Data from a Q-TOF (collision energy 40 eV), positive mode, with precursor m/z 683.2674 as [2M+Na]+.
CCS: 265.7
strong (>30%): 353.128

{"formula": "C18H19FN2O3"}
